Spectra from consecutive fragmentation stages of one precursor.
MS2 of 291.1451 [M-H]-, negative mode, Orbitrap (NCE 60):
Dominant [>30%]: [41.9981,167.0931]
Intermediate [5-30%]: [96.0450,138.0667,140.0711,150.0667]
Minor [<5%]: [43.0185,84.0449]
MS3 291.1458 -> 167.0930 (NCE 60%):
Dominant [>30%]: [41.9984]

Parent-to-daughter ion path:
C14H19N4O3- -(C7H8O2)-> C7H11N4O-
FORMULA: C14H20N4O3
SMILES: O=C(C1CC2CCC1O2)N1CCC(c2n[nH]c(=O)[nH]2)CC1
